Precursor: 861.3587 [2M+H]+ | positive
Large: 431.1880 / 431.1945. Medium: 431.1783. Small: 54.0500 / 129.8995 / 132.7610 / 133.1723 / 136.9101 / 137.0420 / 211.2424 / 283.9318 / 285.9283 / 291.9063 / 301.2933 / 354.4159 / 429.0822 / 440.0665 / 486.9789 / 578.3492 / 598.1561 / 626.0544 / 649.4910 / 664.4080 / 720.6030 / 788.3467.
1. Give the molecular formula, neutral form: C22H27ClN4O3
2. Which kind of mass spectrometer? Bruker timsTOF Pro 2
3. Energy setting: 40 eV
4. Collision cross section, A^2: 272.0
